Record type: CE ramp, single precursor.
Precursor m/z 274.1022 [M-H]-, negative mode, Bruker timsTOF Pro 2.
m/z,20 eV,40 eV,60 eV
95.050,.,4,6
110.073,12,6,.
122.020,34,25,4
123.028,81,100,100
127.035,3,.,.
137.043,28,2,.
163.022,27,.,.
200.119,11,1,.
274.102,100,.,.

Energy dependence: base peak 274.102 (C14H16N3OS-) at low CE -> 123.028 (C7H7S-) at high CE.
FORMULA: C14H17N3OS
NAME: N-(1,3-dimethyl-1H-pyrazol-5-yl)-2-[(2-methylphenyl)sulfanyl]acetamide
SMILES: Cc1cc(NC(=O)CSc2ccccc2C)n(C)n1
